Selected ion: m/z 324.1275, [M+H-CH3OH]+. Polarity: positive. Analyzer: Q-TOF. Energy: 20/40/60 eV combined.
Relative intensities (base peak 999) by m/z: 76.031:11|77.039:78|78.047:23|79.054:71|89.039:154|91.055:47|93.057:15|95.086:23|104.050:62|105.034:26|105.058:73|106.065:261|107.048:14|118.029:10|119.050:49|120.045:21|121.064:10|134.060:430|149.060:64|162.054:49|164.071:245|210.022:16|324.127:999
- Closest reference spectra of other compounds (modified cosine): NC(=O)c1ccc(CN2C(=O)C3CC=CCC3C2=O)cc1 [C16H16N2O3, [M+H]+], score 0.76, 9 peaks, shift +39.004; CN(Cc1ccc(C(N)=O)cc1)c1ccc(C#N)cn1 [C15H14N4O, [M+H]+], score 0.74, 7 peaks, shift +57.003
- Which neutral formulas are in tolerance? C17H25NO5S (+3.1 ppm), C10H17F4N9O (-7.8 ppm), C20H19F2N3O (-9.0 ppm); 55 CHNOPSFCl formulas within 10 ppm
- Top-ranked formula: C17H25NO5S
- Fragment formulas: 164.071 C9H10NO2+, 149.060 C9H9O2+, 134.060 C8H8NO+, 106.065 C7H8N+, 105.058 C7H7N+, 89.039 C7H5+, 79.054 C6H7+, 77.039 C6H5+
- Annotated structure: COC(=O)c1cc(CNS(=O)(=O)CC2CCCCC2)ccc1OC
- Name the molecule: methyl 5-[(cyclohexylmethanesulfonamido)methyl]-2-methoxybenzoate
